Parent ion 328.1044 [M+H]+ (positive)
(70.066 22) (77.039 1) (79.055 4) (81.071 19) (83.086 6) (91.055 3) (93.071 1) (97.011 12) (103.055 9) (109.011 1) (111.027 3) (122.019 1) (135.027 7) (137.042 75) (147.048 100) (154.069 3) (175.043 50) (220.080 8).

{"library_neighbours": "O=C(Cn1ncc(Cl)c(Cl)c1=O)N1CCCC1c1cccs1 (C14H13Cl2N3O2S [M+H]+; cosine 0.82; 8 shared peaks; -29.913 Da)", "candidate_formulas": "C9H18ClF4N3O3 (-0.5 ppm), C15H21NO3S2 (+2.6 ppm), C9H17F4NO7 (+9.2 ppm); 57 CHNOPSFCl formulas within 10 ppm", "formula": "C15H21NO3S2", "diagnostic_ions": "70.066 = pyrrolinium (proline/pyrrolidine immonium)", "rdbe": "6", "smiles": "O=C(CC1CCCS(=O)(=O)C1)N1CCCC1c1cccs1", "instrument": "Bruker timsTOF Pro 2", "collision_energy": "40 eV", "ccs": "169.2"}
